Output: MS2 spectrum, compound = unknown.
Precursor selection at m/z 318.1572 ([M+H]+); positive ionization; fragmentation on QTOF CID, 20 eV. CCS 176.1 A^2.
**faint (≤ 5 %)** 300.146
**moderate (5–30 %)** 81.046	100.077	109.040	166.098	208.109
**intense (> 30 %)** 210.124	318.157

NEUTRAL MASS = 317.1488
PRECURSOR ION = C15H20N5O3+
FRAGMENTS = 210.124 C10H16N3O2+, 166.098 C8H12N3O+, 109.040 C5H5N2O+
DIAGNOSTIC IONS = 100.077 = methylene-morpholinium
FORMULA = C15H19N5O3
RDBE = 9
GROUPS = amide, morpholine, pyrazole
SMILES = CC1CN(C(=O)Cc2ccn[nH]2)CC(c2nc(C3CC3)no2)O1
NAME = 1-[(2R,6R)-2-(3-cyclopropyl-1,2,4-oxadiazol-5-yl)-6-methylmorpholin-4-yl]-2-(1H-pyrazol-5-yl)ethan-1-one
